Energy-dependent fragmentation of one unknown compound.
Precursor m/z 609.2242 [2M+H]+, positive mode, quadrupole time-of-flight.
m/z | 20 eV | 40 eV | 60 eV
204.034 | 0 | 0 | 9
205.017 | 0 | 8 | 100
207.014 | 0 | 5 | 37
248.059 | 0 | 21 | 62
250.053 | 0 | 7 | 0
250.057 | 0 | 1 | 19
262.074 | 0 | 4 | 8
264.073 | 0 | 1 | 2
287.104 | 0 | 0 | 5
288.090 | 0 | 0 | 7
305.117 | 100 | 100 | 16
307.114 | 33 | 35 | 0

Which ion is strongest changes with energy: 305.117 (C15H18ClN4O+) at the low end, 205.017 (C10H6ClN2O+) at the high end.
1. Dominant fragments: 305.117 C15H18ClN4O+, 248.059 C12H11ClN3O+, 205.017 C10H6ClN2O+
2. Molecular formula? C15H17ClN4O
3. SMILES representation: CC1CNCCN1C(=O)c1ccn(-c2ccccc2Cl)n1
